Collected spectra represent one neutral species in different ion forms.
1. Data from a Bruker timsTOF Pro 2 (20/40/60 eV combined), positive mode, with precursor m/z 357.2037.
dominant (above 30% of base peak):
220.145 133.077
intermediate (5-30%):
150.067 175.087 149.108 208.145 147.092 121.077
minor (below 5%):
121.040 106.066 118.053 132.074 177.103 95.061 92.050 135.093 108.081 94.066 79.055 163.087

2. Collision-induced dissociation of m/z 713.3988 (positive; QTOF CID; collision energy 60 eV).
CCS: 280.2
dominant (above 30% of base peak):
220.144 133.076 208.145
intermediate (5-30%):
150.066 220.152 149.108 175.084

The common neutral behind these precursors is 356.1964 from 357.2037 as [M+H]+, 356.1958 from 713.3988 as [2M+H]+.
1. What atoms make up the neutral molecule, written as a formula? C18H24N6O2
2. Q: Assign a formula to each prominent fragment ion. from the [2M+H]+ precursor, 220.144 C12H18N3O+, 208.145 C11H18N3O+, 150.066 C7H8N3O+, 149.108 C9H13N2+, 133.076 C8H9N2+
3. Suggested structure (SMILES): c1cc(C(=O)NCC2CCC(=O)N(CC)C2c2cnn(C)c2)nnc1C
4. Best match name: N-{[(2S,3R)-1-ethyl-2-(1-methyl-1H-pyrazol-4-yl)-6-oxopiperidin-3-yl]methyl}-6-methylpyridazine-3-carboxamide
